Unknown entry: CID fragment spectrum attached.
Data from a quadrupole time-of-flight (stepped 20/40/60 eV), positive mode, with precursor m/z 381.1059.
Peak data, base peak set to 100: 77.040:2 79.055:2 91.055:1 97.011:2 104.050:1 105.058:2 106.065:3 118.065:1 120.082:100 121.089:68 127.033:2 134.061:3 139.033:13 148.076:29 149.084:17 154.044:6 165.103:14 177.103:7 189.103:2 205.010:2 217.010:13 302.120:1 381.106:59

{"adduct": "[M+H]+", "formula": "C16H20N4O3S2", "smiles": "c1ccc(C(=O)N2CCc3nc(NS(C)(=O)=O)sc3C2)cc1N(C)C", "name": "N-{5-[3-(dimethylamino)benzoyl]-4H,5H,6H,7H-[1,3]thiazolo[5,4-c]pyridin-2-yl}methanesulfonamide"}
